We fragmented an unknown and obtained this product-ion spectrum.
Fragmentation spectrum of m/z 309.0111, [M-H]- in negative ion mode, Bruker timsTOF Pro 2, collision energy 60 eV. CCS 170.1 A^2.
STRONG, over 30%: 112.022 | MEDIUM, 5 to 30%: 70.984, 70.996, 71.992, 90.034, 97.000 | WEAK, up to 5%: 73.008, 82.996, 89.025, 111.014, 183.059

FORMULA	C13H11ClN2O3S
GROUPS	carboxylic acid; amide; benzene ring; thiazole; aryl chloride
SMILES	Cc1nc(CC(=O)Nc2cc(Cl)cc(C(=O)O)c2)cs1
